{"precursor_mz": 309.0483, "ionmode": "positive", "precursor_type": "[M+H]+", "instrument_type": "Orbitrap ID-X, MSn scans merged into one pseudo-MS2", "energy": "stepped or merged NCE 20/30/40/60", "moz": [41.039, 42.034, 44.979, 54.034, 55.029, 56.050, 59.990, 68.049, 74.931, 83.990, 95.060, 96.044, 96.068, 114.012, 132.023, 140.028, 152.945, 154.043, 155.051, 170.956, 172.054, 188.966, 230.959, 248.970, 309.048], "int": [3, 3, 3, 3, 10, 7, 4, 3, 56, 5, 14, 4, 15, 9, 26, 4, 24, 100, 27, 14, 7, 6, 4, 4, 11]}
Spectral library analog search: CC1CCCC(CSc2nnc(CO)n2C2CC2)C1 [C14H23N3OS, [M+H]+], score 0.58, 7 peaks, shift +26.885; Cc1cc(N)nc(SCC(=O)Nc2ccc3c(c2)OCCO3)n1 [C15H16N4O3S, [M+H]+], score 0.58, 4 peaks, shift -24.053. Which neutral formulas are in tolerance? C10H13ClN2O7 (-0.3 ppm), C12H12N4O2S2 (+2.8 ppm), C8H8F3N6O2P (+3.8 ppm), C11H14ClF5S (-4.8 ppm); 45 CHNOPSFCl formulas within 5 ppm. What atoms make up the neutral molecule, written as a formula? C12H12N4O2S2. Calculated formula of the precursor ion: C12H13N4O2S2+. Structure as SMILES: C=CCn1c(CSc2ccccc2[N+](=O)[O-])n[nH]c1=S.
